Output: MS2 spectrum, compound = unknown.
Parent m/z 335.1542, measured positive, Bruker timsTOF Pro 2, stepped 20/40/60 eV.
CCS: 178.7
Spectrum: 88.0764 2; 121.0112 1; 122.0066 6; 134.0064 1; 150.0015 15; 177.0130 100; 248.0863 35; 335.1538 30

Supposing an [M+H]+ ion, M works out to 335.1542 - 1.0073 = 334.1469 Da.
Mass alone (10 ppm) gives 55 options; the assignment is C16H22N4O2S, error +1.7 ppm, RDBE 8.
Can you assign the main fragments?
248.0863 C12H14N3OS+, loss of morpholine (C4H9NO)
177.0130 C8H5N2OS+, loss of C8H18N2O
The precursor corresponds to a C16H22N4O2S species with structure CC(C)(CNC(=O)c1c[nH]nc1-c1ccsc1)N1CCOCC1.
